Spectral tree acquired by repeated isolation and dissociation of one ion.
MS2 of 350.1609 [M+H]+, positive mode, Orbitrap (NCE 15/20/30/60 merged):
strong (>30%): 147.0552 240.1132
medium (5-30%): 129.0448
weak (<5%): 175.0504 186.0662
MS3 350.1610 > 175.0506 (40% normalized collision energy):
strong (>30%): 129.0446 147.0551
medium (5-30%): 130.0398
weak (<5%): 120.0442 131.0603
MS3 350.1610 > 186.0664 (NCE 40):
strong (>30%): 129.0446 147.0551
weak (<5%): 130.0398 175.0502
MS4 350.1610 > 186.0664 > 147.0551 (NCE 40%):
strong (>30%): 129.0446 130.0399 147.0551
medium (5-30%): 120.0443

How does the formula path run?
C19H20N5O2+ -(C10H13N3)-> C9H7N2O2+
C19H20N5O2+ -(C9H12N2O)-> C10H8N3O+ -(C2HN)-> C8H7N2O+
Formula: C19H19N5O2
Smiles: Cc1ccc(OC2CCCN(C(=O)c3cnc4ccccc4n3)C2)nn1
